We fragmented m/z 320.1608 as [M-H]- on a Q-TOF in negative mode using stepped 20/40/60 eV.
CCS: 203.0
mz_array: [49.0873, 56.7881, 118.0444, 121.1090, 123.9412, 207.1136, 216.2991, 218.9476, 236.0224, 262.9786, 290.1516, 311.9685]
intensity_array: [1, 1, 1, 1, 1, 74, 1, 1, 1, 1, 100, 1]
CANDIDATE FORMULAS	C11H23F4N3O3 (+1.6 ppm), C16H23N3O4 (-2.4 ppm), C13H24FN3O5 (-6.0 ppm), C14H28FN3S2 (-8.7 ppm); 26 CHNOPSFCl formulas within 10 ppm
FORMULA	C16H23N3O4
FRAGMENTS	290.1516 C15H20N3O3-, 207.1136 C11H15N2O2-
SMILES	CC(C)Cc1cc(C(=O)N2CCN(C)C(=O)C2CO)cc(O)n1
